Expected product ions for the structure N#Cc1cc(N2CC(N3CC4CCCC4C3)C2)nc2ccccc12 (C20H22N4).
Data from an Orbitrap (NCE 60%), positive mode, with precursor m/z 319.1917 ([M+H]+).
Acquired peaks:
44.0495 -> I=0.05 <C2H6N+>,
58.0650 -> I=0.10 <C3H8N+>,
67.0540 -> I=0.05 <C5H7+>,
81.0697 -> I=0.18 <C6H9+>,
95.0854 -> I=0.10 <C7H11+>,
124.1118 -> I=1.00 <C8H14N+>,
136.1119 -> I=0.29 <C9H14N+>,
150.1275 -> I=0.06 <C10H16N+>,
153.0444 -> I=0.04 <C10H5N2+>,
169.0759 -> I=0.09 <C11H9N2+>,
182.0711 -> I=0.41 <C11H8N3+>,
194.0711 -> I=0.15 <C12H8N3+>,
196.0867 -> I=0.09 <C12H10N3+>,
208.0866 -> I=0.15 <C13H10N3+>,
210.1023 -> I=0.50 <C13H12N3+>
